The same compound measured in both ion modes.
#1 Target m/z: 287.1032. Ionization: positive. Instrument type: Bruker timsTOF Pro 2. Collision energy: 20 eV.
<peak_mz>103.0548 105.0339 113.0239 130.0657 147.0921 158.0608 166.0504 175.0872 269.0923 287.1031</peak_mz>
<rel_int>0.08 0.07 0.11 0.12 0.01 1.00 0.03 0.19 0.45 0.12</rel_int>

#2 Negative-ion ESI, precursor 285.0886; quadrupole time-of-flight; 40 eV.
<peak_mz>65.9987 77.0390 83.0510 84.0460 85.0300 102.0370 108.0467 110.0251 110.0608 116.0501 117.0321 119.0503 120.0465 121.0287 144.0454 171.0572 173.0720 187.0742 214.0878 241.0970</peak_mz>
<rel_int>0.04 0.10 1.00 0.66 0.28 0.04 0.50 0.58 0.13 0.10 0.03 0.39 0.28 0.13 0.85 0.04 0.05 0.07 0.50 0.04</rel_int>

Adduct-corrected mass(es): 286.0959 from 287.1032 as [M+H]+; 286.0959 from 285.0886 as [M-H]-.
Formula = C15H14N2O4
Fragments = from the [M+H]+ precursor, 269.0923 C15H13N2O3+, 175.0872 C10H11N2O+, 158.0608 C10H8NO+, 130.0657 C9H8N+, 113.0239 C5H5O3+
Smiles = OC(=O)C1CC1C(=O)NCc1coc(-c2ccccc2)n1
